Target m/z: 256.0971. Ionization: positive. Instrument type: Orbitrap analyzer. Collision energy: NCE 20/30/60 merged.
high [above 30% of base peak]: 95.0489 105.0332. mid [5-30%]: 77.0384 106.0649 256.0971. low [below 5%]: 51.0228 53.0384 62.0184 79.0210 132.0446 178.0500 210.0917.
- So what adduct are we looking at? [M+H]+
- If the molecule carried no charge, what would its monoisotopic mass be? 255.0895
- Which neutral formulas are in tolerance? C15H13NO3 (+1.1 ppm), C10H16F3NOS (-2.5 ppm), C7H17N3O5S (+3.7 ppm), C10H14ClN5O (+4.5 ppm); 11 CHNOPSFCl formulas within 5 ppm
- Which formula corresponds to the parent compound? C15H13NO3
- Assign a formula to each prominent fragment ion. 106.0649 C7H8N+, 105.0332 C7H5O+, 77.0384 C6H5+
- Putative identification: Ketorolac
- Proposed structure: c1cc(C(=O)c2ccccc2)n2c1C(C(=O)O)CC2
